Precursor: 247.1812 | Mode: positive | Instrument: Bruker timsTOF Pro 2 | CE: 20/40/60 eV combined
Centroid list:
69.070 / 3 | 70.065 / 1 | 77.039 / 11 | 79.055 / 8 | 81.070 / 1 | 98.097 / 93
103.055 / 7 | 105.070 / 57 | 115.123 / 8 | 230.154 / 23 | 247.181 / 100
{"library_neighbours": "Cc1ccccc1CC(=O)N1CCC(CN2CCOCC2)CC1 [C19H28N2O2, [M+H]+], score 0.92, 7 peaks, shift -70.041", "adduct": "[M+H]+", "neutral_mass": "246.1732", "formula": "C15H22N2O", "neutral_losses": "H3N (ammonia) to 230.154", "diagnostic_ions": "77.039 = phenyl", "rdbe": "6", "smiles": "Cc1cccc(CC(=O)NC2CNCCC2C)c1"}
